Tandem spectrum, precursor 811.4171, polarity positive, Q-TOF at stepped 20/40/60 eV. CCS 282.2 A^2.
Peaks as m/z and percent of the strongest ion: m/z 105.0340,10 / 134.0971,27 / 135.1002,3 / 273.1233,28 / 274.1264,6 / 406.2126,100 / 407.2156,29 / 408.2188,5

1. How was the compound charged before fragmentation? [2M+H]+
2. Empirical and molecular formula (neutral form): C24H27N3O3
3. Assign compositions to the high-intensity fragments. 406.2126 C24H28N3O3+, 273.1233 C15H17N2O3+, 134.0971 C9H12N+
4. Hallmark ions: 105.0340 = benzoyl
5. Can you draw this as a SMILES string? CCc1ccccc1N1CC(C(=O)N2CCN(C(=O)c3ccccc3)CC2)CC1=O
6. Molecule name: 4-(4-benzoylpiperazine-1-carbonyl)-1-(2-ethylphenyl)pyrrolidin-2-one
